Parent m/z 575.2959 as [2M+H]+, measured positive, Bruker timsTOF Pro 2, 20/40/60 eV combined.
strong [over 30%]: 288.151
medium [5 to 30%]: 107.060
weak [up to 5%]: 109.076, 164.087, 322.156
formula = C16H18FN3O
smiles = CN(Cc1ccc(N)nc1)C(=O)CCc1ccccc1F
